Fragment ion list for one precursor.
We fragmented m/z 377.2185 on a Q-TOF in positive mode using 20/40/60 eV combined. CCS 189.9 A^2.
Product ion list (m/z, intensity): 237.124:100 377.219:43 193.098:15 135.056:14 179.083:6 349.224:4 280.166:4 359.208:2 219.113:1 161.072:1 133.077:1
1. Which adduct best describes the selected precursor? [M+H]+
2. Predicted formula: C19H28N4O4
3. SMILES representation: CC1OC(C)Cc2c(C(=O)N3CCN(C4CC4)C(=O)C3)nn(CCOC)c21
